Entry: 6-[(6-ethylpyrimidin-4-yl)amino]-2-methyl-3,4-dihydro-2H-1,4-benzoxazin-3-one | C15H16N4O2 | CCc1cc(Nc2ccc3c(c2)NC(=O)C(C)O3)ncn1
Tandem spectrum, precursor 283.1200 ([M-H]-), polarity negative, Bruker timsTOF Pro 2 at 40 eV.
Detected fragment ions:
strong (>30%): 213.0913 229.1097 [C12H13N4O-] 239.0960 [C13H11N4O-] 255.1258 [C14H15N4O-]
medium (5-30%): 122.0718 [C6H8N3-] 211.0753 212.0827 [C12H10N3O-] 227.0941 [C12H11N4O-] 228.1015 238.0877 240.1065 255.0890 [C13H11N4O2-] 265.1102 [C15H13N4O-] 283.1200 [C15H15N4O2-]
weak (<5%): 120.0560 [C6H6N3-] 132.0325 [C7H4N2O-] 172.0875 [C10H10N3-] 200.0828 [C11H10N3O-] 224.0732 253.1099 [C14H13N4O-]
